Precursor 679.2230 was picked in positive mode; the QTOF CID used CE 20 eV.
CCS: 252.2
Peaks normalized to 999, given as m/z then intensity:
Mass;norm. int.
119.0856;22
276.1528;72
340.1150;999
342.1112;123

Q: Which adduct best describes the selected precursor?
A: [2M+H]+
Q: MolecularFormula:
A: C15H21N3O2S2
Q: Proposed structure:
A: Cc1cccc(C)c1CS(=O)(=O)c1nnc(NCC(C)C)s1
